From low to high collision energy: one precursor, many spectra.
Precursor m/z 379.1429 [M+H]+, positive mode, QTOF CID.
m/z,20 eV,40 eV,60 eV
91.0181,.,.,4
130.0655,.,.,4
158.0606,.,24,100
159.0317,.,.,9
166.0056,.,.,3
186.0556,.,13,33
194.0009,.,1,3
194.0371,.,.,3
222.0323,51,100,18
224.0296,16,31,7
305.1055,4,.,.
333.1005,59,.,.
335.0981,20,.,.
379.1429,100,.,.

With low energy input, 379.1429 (C19H24ClN2O4+) is the prominent product ion; with high energy input, 158.0606 (C10H8NO+) is.
Fragments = 333.1005 C17H18ClN2O3+, 222.0323 C11H9ClNO2+, 186.0556 C11H8NO2+, 158.0606 C10H8NO+
Formula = C19H23ClN2O4
Smiles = CCOC(=O)C1CCCN(C(=O)c2ccc(Cl)c(N3CCCC3=O)c2)C1
